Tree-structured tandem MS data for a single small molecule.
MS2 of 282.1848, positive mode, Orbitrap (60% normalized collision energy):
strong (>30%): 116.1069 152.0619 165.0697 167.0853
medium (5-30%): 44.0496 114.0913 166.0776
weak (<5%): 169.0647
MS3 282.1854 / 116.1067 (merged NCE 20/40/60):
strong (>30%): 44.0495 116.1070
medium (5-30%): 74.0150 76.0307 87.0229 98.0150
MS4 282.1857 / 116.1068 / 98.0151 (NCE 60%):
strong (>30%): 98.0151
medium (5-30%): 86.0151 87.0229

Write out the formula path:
C19H24NO+, minus C13H10 gives C6H14NO+
- Adduct: [M+H]+
- Determine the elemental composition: C19H23NO
- Class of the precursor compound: Diphenylmethanes
- Structure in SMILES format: CN1CCC(OC(c2ccccc2)c2ccccc2)CC1
- Identity: diphenylpyraline
